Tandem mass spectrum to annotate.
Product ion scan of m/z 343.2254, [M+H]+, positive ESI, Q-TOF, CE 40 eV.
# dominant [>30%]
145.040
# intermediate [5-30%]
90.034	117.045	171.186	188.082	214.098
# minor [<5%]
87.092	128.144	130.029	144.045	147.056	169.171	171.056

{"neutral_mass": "342.2168", "precursor_ion": "C18H27N6O+", "fragments": "171.186 C10H23N2+; 128.144 C8H18N+; 90.034 C6H4N+", "formula": "C18H26N6O", "rdbe": "9", "groups": "amide, tertiary amine, benzene ring, piperazine", "smiles": "CC(C)(C)CCN1CCN(C(=O)c2ccccc2-n2cnnn2)CC1"}
